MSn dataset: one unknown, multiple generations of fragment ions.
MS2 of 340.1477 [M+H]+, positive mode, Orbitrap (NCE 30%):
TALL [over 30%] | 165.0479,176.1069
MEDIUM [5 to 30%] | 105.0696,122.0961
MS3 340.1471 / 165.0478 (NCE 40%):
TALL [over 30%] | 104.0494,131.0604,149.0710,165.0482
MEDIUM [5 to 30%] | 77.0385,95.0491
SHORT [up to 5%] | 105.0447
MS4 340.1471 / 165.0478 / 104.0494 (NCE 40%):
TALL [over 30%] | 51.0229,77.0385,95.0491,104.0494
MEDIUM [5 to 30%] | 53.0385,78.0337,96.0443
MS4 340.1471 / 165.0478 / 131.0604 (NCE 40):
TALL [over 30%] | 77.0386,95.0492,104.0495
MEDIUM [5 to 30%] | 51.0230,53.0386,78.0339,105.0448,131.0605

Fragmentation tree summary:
C19H22N3OS+, minus C11H13NO gives C8H9N2S+, minus CH3NS gives C7H6N+
C19H22N3OS+, minus C11H13NO gives C8H9N2S+, minus H2S gives C8H7N2+
- Composition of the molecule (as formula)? C19H21N3OS
- What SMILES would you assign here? Cc1cc(C)c(C#N)c(SCCC(=O)NCCc2ccccc2)n1
